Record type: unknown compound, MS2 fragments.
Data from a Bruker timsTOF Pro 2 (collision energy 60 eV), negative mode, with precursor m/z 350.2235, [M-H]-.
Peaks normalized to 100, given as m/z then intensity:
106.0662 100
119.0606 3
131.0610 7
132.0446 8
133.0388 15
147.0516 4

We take [M-H]-, so the intact neutral weighs 350.2235 + 1.0073 = 351.2308 Da.
Formula: C22H29N3O, -0.8 ppm, RDBE 10 (one of 17 candidates at 10 ppm).
Which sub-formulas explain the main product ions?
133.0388 C7H5N2O-, loss of C15H23N
132.0446 C8H6NO-, loss of C14H22N2
131.0610 C8H7N2-, loss of C14H21NO
106.0662 C7H8N-, loss of C15H20N2O
Confirmed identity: 2-cyclopropyl-N-[3-methyl-2-(1,2,3,4-tetrahydroisoquinolin-2-yl)butyl]-1H-pyrrole-3-carboxamide, C22H29N3O, c1ccc2c(c1)CN(C(CNC(=O)c1cc[nH]c1C1CC1)C(C)C)CC2
